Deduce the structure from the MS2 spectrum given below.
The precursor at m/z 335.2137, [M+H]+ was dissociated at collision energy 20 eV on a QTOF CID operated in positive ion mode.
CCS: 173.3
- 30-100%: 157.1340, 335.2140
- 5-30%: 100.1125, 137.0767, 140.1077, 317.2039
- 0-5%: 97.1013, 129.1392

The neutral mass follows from [M+H]+ as 335.2137 - 1.0073 = 334.2064 Da.
Candidates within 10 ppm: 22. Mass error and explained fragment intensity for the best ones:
C16H28F2N2O3 -1.1 ppm, 83%
C19H27FN2O2 +2.3 ppm, 100%
C11H26N8O4 -3.8 ppm, 83%
C22H26N2O +5.7 ppm, 83%
C12H24F2N8O +6.9 ppm, 91%
Formula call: C19H27FN2O2 | +2.3 ppm | RDBE 7
Which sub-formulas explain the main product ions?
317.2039 C19H26FN2O+, loss of water (H2O)
157.1340 C8H17N2O+, loss of C11H11FO
140.1077 C8H14NO+, loss of C11H14FNO
137.0767 C9H10F+, loss of C10H18N2O2
100.1125 C6H14N+, loss of C13H14FNO2
Fragment-to-structure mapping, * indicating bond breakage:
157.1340 *NC1C(=O)NCC1(CC)CC
140.1077 *C1C(=O)NCC1(CC)CC
137.0767 *C(C)(C)c1ccc(F)cc1
100.1125 *NCC(*)(CC)CC
The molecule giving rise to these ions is CCC1(CC)CNC(=O)C1NC(=O)CC(C)(C)c1ccc(F)cc1 (C19H27FN2O2).
